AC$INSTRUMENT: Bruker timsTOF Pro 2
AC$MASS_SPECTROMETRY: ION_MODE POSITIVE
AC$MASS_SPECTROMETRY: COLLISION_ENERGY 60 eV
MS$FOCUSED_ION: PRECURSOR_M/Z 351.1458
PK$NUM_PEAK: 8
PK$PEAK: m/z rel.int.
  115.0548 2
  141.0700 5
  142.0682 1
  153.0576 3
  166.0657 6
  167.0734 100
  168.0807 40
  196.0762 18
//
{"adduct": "[M+H]+", "precursor_ion": "C19H19N4O3+", "fragments": "196.0762 C13H10NO+; 168.0807 C12H10N+; 167.0734 C12H9N+", "formula": "C19H18N4O3", "groups": "amide, benzene ring, pyridine, morpholine", "smiles": "n1ocnc1C1CN(C(=O)c2cccc(-c3ccccn3)c2C)CCO1"}
